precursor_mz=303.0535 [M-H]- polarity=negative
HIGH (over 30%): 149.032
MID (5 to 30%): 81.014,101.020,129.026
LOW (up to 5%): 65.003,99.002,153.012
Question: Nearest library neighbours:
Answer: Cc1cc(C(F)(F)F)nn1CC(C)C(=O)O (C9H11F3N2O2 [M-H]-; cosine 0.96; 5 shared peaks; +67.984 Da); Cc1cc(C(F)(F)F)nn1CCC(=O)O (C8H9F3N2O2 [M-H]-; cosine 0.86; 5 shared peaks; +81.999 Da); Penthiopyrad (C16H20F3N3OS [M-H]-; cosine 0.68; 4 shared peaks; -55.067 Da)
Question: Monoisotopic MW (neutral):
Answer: 304.0606
Question: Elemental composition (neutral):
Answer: C11H11F3N4OS
Question: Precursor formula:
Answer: C11H10F3N4OS-
Question: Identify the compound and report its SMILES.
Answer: c1cnc(NC(=O)CCn2nc(C(F)(F)F)cc2C)s1
Question: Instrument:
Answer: Orbitrap ID-X
Question: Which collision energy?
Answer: NCE 60%
